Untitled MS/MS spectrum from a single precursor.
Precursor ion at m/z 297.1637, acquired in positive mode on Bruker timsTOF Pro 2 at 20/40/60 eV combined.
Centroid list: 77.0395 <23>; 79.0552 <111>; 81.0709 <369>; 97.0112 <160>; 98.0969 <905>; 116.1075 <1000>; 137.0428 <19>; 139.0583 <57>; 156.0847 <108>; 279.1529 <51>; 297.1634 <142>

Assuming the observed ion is [M+H]+, M is 297.1637 - 1.0073 = 296.1564 Da.
Q: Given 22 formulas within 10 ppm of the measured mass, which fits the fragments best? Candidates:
C12H25FN2O3S -1.9 ppm, 92%
C15H24N2O2S +1.9 ppm, 100%
C12H22F2N2O4 +5.6 ppm, 92%
C8H21FN8OS +7.1 ppm, 99%
Tied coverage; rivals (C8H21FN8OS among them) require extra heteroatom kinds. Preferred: C15H24N2O2S, +1.9 ppm, RDBE 5.
Subformula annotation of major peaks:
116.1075 C6H14NO+, loss of C9H11NOS
98.0969 C6H12N+, loss of C9H13NO2S
97.0112 C5H5S+, loss of C10H20N2O2
81.0709 C6H9+, loss of C9H16N2O2S
79.0552 C6H7+, loss of C9H18N2O2S
Fragment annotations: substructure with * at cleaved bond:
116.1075 *NC1CCCCC1O
98.0969 *NC1CCCCC1*
97.0112 *Cc1cccs1
81.0709 *C1CCCCC1*
These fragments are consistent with 1-(2-hydroxycyclohexyl)-3-[2-methyl-3-(thiophen-2-yl)propyl]urea, C15H24N2O2S (CC(CNC(=O)NC1CCCCC1O)Cc1cccs1).
